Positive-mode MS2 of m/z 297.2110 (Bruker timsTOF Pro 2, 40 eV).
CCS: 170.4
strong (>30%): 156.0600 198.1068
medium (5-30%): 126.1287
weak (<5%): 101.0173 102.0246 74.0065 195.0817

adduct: [M+H]+
neutral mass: 296.2035
precursor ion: C15H29N4S+
fragments: 198.1068 C9H16N3S+; 156.0600 C6H10N3S+; 126.1287 C8H16N+; 101.0173 C3H5N2S+
formula: C15H28N4S
rdbe: 4
groups: tertiary amine; aniline nitrogen
smiles: CCc1nsc(N(CCN2CCCCCC2)C(C)C)n1
name: N-[2-(azepan-1-yl)ethyl]-3-ethyl-N-(propan-2-yl)-1,2,4-thiadiazol-5-amine
